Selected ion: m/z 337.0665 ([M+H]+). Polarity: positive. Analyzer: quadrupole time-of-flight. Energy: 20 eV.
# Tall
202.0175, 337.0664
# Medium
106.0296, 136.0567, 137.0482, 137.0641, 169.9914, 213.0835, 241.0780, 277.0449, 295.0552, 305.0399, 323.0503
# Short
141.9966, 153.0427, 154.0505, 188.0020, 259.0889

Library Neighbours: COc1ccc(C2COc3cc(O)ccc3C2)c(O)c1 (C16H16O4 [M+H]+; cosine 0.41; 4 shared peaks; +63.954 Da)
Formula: C15H13FN2O4S
Smiles: COC(=O)c1ccc(S(=O)(=O)N2CCc3c(F)cccc32)cn1
Name: methyl 5-[(4-fluoro-2,3-dihydro-1H-indol-1-yl)sulfonyl]pyridine-2-carboxylate
